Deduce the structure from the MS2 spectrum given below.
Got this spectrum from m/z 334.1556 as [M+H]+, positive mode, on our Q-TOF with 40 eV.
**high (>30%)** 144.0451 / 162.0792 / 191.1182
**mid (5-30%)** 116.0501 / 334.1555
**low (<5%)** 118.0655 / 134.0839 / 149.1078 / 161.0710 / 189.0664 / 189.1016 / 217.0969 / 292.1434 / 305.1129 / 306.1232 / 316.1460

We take [M+H]+, so the intact neutral weighs 334.1556 - 1.0073 = 333.1483 Da.
10 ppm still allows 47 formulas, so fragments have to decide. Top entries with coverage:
C11H21FN7O2P +1.5 ppm, 98%
C20H19N3O2 +1.8 ppm, 99%
C15H20ClN7 +4.4 ppm, 98%
C13H16FN9O +6.4 ppm, 99%
Tie-break: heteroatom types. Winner C20H19N3O2 (+1.8 ppm, RDBE 13); runner-up C13H16FN9O needs more element kinds.
Candidate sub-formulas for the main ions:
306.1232 C18H16N3O2+, loss of ethylene (C2H4)
217.0969 C12H13N2O2+, loss of C8H7N
191.1182 C11H15N2O+, loss of C9H5NO
162.0792 C9H10N2O+, loss of C11H10NO
144.0451 C9H6NO+, loss of C11H14N2O
116.0501 C8H6N+, loss of C12H14N2O2
Solution: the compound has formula C20H19N3O2 and SMILES CCN1C(=O)CCc2cc(NC(=O)c3cccc4cc[nH]c34)ccc21.
